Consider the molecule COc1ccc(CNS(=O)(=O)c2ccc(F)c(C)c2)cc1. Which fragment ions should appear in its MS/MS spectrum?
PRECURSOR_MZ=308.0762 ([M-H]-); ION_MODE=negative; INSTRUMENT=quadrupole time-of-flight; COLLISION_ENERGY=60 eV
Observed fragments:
118.0304 <1.00>, 109.0462 <0.62> C7H6F-, 173.0079 <0.41> C7H6FO2S-, 292.0432 <0.08> C14H11FNO3S-, 93.0343 <0.07> C6H5O-, 120.0444 <0.06> C7H6NO-, 123.0485 <0.05>, 122.0399 <0.04>, 64.9704 <0.04> HO2S-, 90.0365 <0.04>,
90.0347 <0.03> C6H4N-, 63.9642 <0.03> O2S-
CCS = 173.4
